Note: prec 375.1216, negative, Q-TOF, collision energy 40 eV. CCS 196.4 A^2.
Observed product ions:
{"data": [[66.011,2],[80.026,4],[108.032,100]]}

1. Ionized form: [M-H]-
2. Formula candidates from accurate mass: C21H19F3O3 (+0.7 ppm), C19H16N6O3 (+1.3 ppm), C11H21ClN10OS (-5.4 ppm); 127 CHNOPSFCl formulas within 10 ppm
3. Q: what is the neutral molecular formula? C19H16N6O3
4. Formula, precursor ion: C19H15N6O3-
5. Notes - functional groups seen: amide, benzene ring
6. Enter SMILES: O=C(CCc1nc(-c2nnc[nH]2)no1)Nc1ccc(Oc2ccccc2)cc1
